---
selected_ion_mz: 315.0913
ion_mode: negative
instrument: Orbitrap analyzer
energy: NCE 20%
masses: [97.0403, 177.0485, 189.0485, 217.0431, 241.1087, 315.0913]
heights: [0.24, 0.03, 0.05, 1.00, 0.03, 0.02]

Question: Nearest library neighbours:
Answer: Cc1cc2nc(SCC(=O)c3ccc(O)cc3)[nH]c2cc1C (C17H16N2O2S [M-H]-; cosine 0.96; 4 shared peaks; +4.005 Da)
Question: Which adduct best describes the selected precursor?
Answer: [M-H]-
Question: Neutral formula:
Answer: C15H16N4O2S
Question: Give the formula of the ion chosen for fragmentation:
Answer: C15H15N4O2S-
Question: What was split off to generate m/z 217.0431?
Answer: C4H6N2O
Question: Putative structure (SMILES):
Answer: Cc1cc(NC(=O)CSc2nc3cc(C)c(C)cc3[nH]2)no1
